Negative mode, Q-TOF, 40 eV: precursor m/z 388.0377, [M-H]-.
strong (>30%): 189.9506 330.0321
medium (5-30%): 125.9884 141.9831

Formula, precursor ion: C14H15ClN3O6S-. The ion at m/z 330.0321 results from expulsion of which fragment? C2H2O2. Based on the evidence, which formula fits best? C14H16ClN3O6S. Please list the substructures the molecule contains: carboxylic acid; sulfonamide; urea; benzene ring; piperazine; aryl chloride. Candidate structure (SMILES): O=C(O)COc1ccc(S(=O)(=O)N2CCN3C(=O)NCC3C2)cc1Cl. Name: 2-[2-chloro-4-({3-oxo-octahydroimidazo[1,5-a]pyrazin-7-yl}sulfonyl)phenoxy]acetic acid.
